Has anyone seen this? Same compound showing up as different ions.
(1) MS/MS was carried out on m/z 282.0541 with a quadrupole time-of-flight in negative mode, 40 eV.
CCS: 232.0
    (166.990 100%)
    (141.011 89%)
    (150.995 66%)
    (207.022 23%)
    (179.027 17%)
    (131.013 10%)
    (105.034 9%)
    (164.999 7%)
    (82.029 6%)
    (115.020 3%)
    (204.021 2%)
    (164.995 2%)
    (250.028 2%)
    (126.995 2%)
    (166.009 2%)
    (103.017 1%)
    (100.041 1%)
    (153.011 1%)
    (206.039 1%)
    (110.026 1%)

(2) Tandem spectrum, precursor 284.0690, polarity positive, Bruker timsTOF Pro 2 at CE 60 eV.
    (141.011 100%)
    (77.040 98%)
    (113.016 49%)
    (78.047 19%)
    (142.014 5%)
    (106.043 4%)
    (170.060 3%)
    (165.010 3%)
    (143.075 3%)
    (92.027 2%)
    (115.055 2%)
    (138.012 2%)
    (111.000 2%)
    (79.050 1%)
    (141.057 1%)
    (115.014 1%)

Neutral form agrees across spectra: 283.0614 from 282.0541 as [M-H]-; 283.0617 from 284.0690 as [M+H]+.
FORMULA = C13H14ClNO4
FRAGMENTS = from the [M-H]- precursor, 207.022 C11H8ClO2-, 166.990 C8H4ClO2-, 150.995 C8H4ClO-, 141.011 C7H6ClO-, 131.013 C8H3O2-
SMILES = COC(=O)C1(NC(=O)Cc2cc(Cl)ccc2O)CC1
NAME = methyl 1-[2-(5-chloro-2-hydroxyphenyl)acetamido]cyclopropane-1-carboxylate
